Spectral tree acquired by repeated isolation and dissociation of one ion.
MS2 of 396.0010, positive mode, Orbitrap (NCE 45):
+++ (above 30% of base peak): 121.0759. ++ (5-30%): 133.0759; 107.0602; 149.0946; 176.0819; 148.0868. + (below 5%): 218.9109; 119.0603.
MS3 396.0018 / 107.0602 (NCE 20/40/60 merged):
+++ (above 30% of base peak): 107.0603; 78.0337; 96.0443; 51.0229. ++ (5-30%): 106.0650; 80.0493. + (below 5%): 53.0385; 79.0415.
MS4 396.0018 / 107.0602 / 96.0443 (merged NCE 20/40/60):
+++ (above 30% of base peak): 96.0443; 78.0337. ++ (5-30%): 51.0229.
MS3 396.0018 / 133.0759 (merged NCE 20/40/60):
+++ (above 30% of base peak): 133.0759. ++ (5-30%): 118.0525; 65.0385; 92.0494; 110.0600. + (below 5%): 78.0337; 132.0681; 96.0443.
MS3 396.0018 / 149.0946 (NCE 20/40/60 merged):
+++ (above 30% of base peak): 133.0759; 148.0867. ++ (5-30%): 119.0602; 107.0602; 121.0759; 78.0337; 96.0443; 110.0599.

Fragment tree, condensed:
C15H15BrN3O3S+, minus C9H8BrNO3S gives C6H7N2+
C15H15BrN3O3S+, minus C7H6BrNO3S gives C8H9N2+
C15H15BrN3O3S+, minus C7H4BrO3S gives C8H11N3+
Q: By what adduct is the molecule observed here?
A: [M+H]+
Q: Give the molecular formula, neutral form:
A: C15H14BrN3O3S
Q: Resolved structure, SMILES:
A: O=C1CN(S(=O)(=O)c2ccc(Br)cc2)CCN1c1ccccn1
